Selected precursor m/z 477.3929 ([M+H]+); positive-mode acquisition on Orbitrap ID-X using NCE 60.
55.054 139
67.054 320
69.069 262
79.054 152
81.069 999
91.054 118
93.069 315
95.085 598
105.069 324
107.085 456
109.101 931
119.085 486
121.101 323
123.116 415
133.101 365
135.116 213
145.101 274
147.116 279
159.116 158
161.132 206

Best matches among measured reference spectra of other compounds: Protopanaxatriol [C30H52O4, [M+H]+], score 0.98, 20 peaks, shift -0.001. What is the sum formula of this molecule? C30H52O4. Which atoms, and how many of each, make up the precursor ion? C30H53O4+. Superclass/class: Prenol lipids / Terpene glycosides. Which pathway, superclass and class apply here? Terpenoids / Triterpenoids / Dammarane and Protostane triterpenoids. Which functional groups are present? alcohol, steroid-type tetracycle. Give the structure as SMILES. CC1(C)CCCC(C)(C2CCC3(C)C2C(O)CC2C4(C)CCC(O)C(C)(C)C4C(O)CC23C)O1. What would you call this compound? Panaxatriol. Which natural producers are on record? Panax ginseng.
